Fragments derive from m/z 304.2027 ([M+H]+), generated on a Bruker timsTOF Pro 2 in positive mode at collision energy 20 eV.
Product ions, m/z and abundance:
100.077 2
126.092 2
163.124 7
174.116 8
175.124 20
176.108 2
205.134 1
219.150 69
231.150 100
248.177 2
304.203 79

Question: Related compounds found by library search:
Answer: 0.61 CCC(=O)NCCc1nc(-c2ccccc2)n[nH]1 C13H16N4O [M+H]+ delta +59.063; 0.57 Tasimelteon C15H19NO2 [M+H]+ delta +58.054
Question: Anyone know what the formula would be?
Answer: C17H25N3O2
Question: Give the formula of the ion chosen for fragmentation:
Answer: C17H26N3O2+
Question: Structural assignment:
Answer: C(C)C(=O)N1CCN(c2ccccc2CNC(=O)CC)CC1
